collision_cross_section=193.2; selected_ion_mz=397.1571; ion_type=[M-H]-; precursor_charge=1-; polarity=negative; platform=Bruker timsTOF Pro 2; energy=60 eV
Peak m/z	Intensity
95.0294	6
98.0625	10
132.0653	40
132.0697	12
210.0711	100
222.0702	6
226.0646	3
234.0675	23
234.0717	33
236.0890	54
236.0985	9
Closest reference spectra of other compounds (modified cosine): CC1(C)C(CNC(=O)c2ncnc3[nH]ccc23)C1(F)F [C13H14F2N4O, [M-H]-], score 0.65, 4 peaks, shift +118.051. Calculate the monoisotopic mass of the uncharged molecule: 398.1642. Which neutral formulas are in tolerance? C22H23FN2O4 (+0.5 ppm), C15H20F6N6 (-2.5 ppm), C30H22O (-6.8 ppm), C19H27FN2O4S (-8.0 ppm); 120 CHNOPSFCl formulas within 10 ppm. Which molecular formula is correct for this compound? C22H23FN2O4. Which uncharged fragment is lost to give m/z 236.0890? C6H11NO4. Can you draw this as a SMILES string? COCC(C)(NC(=O)CCc1c(-c2ccc(F)cc2)[nH]c2ccccc12)C(=O)O.
